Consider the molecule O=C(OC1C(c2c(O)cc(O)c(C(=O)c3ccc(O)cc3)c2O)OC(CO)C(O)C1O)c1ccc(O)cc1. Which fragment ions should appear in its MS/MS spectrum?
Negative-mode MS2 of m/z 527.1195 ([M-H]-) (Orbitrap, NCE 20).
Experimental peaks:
407.096  5% [C19H19O10-],
389.086  23% [C19H17O9-],
311.055  12% [C17H11O6-],
287.055  6% [C15H11O6-],
269.044  100% [C15H9O5-]
